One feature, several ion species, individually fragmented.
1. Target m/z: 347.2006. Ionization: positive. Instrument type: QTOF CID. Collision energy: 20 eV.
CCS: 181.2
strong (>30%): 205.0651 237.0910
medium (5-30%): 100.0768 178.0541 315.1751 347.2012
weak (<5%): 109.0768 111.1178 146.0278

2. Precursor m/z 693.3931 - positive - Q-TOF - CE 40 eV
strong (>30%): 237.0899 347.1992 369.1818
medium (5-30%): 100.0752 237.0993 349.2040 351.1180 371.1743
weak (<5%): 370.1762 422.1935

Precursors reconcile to 346.1933 from 347.2006 as [M+H]+, 346.1929 from 693.3931 as [2M+H]+.
Formula	C16H30N2O4S
Fragments	from the [M+H]+ precursor, 315.1751 C15H27N2O3S+, 178.0541 C6H12NO3S+, 111.1178 C8H15+, 100.0768 C5H10NO+
Name	(2R,4S)-N-(1-cyclohexylethyl)-1-methanesulfonyl-4-methoxy-N-methylpyrrolidine-2-carboxamide
Smiles	CN(C(=O)C1CC(OC)CN1S(C)(=O)=O)C(C)C1CCCCC1
